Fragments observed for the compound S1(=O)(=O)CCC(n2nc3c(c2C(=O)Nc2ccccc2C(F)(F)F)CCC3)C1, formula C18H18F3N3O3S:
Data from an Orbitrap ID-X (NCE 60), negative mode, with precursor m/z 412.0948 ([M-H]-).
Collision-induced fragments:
{41.9980, 299} CNO-, {52.0187, 138}, {63.9618, 69} O2S-, {105.0452, 101} C6H5N2-, {107.0608, 999} C6H7N2-, {160.0371, 205} C7H5F3N-, {274.0789, 102}, {294.0850, 270}
